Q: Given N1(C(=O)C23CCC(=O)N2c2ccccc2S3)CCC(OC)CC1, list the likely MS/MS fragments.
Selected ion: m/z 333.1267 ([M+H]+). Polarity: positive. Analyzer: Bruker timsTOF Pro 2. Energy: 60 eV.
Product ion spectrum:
84.0809 3.1
104.0498 6.7
109.0115 44.3
110.0358 3.4
136.0219 4.0
148.0221 99.0
150.0176 5.0
162.0378 100.0
164.0336 6.2
190.0324 25.1
